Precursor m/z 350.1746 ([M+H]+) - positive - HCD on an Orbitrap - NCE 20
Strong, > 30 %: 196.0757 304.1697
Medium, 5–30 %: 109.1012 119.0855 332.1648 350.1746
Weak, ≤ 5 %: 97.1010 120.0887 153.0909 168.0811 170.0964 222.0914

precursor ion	C22H24NO3+
neutral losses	CH2O2 (formic acid (or H2O + CO)) to 304.1697
formula	C22H23NO3
rdbe	12
groups	lactone; amide; benzene ring
smiles	CC12CCC(C(=O)N(c3ccccc3)c3ccccc3)(OC1=O)C2(C)C
